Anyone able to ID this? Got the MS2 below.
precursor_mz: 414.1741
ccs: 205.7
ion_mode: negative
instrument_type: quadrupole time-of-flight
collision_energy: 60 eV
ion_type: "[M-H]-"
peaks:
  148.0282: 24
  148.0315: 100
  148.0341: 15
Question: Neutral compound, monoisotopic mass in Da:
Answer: 415.1820
Question: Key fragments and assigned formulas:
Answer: 148.0315 C7H3FN3-
Question: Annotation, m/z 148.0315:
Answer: C7H3FN3-
Question: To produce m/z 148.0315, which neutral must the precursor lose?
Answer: C14H19FN2O2
Question: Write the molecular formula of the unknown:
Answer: C21H23F2N5O2
Question: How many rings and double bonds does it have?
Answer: 12
Question: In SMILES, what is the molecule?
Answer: COc1cccc(C(CNC(=O)c2ccc3nnc(C(F)F)n3c2)N2CCCC2)c1
